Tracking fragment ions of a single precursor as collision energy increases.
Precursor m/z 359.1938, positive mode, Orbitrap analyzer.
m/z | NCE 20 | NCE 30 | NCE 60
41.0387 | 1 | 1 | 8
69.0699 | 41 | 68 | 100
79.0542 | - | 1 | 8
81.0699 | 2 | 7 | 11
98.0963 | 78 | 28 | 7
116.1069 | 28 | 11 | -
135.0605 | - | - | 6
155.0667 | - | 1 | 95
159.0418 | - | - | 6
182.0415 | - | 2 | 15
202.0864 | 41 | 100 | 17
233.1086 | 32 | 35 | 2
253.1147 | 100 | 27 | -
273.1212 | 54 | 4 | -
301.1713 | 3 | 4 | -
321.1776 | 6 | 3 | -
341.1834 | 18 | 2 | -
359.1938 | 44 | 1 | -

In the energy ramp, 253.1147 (C13H15F2N2O+) starts as the base peak and 69.0699 (C5H9+) ends as it.
1. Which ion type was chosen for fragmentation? [M+H]+
2. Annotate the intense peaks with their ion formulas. 341.1834 C18H24F3N2O+; 273.1212 C13H16F3N2O+; 253.1147 C13H15F2N2O+; 233.1086 C13H14FN2O+; 155.0667 C9H9F2+; 116.1069 C6H14NO+; 98.0963 C6H12N+; 81.0699 C6H9+
3. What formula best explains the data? C18H25F3N2O2
4. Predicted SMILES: C1(C(C)(C)O)CN(C(=O)NCCC(C)c2cccc(C(F)(F)F)c2)C1
